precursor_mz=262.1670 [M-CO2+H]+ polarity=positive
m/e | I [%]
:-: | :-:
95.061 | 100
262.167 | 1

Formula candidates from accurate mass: C14H19N5O3 (+2.5 ppm), C10H23F3N3O2P (+5.1 ppm), C13H23NO7 (+6.9 ppm); 18 CHNOPSFCl formulas within 10 ppm. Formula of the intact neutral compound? C14H19N5O3. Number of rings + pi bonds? 8. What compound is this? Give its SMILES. Cc1nn(C)cc1CC(=O)NC1COCC1Oc1cn[nH]c1. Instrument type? Bruker timsTOF Pro 2. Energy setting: stepped 20/40/60 eV. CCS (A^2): 166.7.
